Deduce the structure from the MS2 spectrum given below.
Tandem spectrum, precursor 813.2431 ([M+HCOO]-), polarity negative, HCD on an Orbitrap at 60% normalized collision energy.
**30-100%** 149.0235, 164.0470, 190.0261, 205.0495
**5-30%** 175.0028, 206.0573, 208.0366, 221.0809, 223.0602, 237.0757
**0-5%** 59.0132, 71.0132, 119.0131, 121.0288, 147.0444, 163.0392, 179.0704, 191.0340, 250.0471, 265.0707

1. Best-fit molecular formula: C35H44O19
2. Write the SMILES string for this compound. COc1cc(C=CC(=O)OCC2OC(OC3(CO)OC(CO)C(O)C3OC(=O)C=Cc3cc(OC)c(OC)c(OC)c3)C(O)C(O)C2O)cc(OC)c1O
3. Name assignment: Tenuifoliside C
